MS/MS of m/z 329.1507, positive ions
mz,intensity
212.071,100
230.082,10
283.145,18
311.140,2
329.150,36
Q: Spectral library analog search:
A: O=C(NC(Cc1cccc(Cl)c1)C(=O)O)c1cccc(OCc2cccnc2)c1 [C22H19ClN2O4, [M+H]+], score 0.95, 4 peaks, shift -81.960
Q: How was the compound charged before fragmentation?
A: [M+H]+
Q: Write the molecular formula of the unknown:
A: C18H20N2O4
Q: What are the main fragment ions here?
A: 283.145 C17H19N2O2+, 230.082 C13H12NO3+, 212.071 C13H10NO2+
Q: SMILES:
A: CC(C)C(NC(=O)c1cccc(OCc2cccnc2)c1)C(=O)O
Q: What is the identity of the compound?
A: (2R)-3-methyl-2-({3-[(pyridin-3-yl)methoxy]phenyl}formamido)butanoic acid
Q: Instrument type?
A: Bruker timsTOF Pro 2
Q: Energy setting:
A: 20 eV
Q: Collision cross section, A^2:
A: 173.0
